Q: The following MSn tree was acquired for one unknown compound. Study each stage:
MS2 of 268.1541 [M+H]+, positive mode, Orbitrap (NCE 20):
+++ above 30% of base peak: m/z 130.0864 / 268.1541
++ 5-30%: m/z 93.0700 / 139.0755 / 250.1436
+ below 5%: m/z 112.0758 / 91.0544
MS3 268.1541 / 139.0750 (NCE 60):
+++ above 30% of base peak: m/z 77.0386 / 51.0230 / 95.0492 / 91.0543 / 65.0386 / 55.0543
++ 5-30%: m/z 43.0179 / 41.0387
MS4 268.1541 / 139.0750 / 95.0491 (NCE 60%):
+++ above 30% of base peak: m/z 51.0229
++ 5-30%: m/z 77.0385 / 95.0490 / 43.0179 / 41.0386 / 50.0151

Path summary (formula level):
C14H22NO4+, minus C6H11NO2 gives C8H11O2+, minus C2H4O gives C6H7O+
Q: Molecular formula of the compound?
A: C14H21NO4
Q: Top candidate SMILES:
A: O=C(O)C1CCCN(C(=O)C2CC23CCOCC3)C1
